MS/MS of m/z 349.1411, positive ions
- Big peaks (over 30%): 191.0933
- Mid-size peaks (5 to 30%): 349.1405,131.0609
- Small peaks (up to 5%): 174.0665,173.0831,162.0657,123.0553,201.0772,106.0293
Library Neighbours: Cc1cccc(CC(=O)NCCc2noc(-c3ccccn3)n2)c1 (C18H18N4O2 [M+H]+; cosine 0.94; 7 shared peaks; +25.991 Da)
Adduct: [M+H]+
Candidate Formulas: C18H16N6O2 (+1.0 ppm), C14H25Cl2F3N2 (-2.5 ppm), C12H18F2N6O4 (-5.6 ppm); 83 CHNOPSFCl formulas within 10 ppm
Formula: C18H16N6O2
Fragments: 191.0933 C9H11N4O+, 131.0609 C8H7N2+
Smiles: N#Cc1ccc(NCC(=O)NCCc2noc(-c3ccccn3)n2)cc1
Instrument: Bruker timsTOF Pro 2
Collision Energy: 20 eV
Ccs: 173.8
